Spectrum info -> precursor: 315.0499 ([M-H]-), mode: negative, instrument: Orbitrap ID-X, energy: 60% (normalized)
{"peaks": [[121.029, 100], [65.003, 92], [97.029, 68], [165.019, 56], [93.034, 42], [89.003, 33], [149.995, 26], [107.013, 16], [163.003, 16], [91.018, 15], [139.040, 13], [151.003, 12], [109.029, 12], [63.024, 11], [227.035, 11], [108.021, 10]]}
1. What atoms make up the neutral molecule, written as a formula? C16H12O7
2. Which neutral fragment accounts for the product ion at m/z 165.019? C8H6O3
3. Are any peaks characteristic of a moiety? 151.003 = flavonoid A-ring RDA ion (1,3A-)
4. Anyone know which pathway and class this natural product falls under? Shikimates and Phenylpropanoids; Flavonoids
5. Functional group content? phenol, methoxy, benzene ring
6. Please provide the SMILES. COc1cc(O)c2c(=O)c(O)c(-c3ccc(O)c(O)c3)oc2c1
7. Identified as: Rhamnetin
8. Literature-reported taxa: Vellozia streptophylla, Chromolaena odorata, among others
